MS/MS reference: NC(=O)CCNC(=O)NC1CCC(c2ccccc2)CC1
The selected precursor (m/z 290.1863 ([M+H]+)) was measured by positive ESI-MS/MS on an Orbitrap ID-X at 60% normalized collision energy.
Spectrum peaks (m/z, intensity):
peak_mz,I (%),Annotation
72.045,100,C3H6NO+
89.071,16,C3H9N2O+
91.055,13,C7H7+
60.045,5,C2H6NO+
